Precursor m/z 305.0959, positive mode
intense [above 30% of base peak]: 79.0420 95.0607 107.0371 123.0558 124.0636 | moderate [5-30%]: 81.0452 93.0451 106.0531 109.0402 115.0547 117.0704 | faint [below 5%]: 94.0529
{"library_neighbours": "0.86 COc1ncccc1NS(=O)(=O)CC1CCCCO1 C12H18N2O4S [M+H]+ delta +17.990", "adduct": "[M+H]+", "formula": "C15H16N2O3S", "smiles": "COc1ncccc1NS(=O)(=O)c1ccc2c(c1)CCC2", "instrument": "Bruker timsTOF Pro 2", "collision_energy": "40 eV", "ccs": "173.7"}
